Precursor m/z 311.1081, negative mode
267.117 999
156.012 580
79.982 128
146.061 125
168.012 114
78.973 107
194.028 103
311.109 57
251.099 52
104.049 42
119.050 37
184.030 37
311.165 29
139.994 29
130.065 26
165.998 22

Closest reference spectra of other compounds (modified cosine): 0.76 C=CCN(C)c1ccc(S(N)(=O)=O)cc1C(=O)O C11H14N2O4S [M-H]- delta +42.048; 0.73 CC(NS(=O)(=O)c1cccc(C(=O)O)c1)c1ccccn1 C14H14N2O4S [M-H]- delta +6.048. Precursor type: [M-H]-. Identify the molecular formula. C14H20N2O4S. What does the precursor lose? CO2 (carbon dioxide) to 267.117. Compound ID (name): 2-(azocan-1-yl)-5-sulfamoylbenzoic acid. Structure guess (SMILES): c1(S(N)(=O)=O)ccc(N2CCCCCCC2)c(C(=O)O)c1. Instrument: Bruker timsTOF Pro 2. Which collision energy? stepped 20/40/60 eV. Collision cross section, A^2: 178.9.
